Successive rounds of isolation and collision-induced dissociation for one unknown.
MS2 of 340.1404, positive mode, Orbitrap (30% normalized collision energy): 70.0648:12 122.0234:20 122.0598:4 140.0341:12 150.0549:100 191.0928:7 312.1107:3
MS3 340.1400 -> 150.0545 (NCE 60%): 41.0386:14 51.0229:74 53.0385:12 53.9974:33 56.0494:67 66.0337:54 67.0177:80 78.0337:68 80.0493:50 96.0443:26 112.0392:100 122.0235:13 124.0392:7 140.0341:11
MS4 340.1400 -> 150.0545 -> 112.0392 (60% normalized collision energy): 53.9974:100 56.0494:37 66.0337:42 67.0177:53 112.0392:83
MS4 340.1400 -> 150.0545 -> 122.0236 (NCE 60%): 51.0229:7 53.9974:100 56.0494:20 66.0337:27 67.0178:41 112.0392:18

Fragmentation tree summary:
C17H18N5O3+ -(C9H10N4O)-> C8H8NO2+ -(C3H2)-> C5H6NO2+
C17H18N5O3+ -(C9H10N4O)-> C8H8NO2+ -(C2H4)-> C6H4NO2+
Question: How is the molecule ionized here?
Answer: [M+H]+
Question: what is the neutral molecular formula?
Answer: C17H17N5O3
Question: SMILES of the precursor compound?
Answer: CCOc1ncccc1C(=O)N1CCC(Oc2nccnc2C#N)C1
